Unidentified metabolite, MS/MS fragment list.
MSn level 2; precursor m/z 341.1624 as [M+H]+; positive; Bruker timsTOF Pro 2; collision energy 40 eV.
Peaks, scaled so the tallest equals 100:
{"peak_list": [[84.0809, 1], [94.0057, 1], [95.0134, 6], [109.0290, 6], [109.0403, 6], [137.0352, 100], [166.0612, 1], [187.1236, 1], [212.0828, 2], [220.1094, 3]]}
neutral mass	340.1535
precursor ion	C18H21N4O3+
formula	C18H20N4O3
name	1-(1-methyl-6-oxo-1,6-dihydropyridazine-3-carbonyl)-N-phenylpiperidine-3-carboxamide
smiles	Cn1nc(C(=O)N2CCCC(C(=O)Nc3ccccc3)C2)ccc1=O
